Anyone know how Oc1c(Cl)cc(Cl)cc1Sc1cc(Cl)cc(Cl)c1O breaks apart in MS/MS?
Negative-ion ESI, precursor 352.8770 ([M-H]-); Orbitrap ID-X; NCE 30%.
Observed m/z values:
abundant	160.9565,191.9205
less abundant	194.9173,352.8750
low abundance	316.8987
